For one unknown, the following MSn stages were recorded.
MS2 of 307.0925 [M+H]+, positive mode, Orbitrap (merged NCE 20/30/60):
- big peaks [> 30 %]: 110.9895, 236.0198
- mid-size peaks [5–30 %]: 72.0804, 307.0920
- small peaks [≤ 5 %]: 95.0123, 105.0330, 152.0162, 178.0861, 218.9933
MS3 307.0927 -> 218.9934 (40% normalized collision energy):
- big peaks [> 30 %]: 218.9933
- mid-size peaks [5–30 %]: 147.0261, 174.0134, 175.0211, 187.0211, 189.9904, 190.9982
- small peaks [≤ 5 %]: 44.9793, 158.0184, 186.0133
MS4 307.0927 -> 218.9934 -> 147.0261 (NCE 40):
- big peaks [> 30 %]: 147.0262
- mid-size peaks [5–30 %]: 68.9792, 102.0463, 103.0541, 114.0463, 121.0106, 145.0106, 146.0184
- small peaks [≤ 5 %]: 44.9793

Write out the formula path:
C15H19N2OS2+ -(C4H12N2)-> C11H7OS2+ -(C2OS)-> C9H7S+
1. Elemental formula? C15H18N2OS2
2. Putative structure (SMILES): O=C(NCC(c1ccsc1)N1CCCC1)c1cccs1
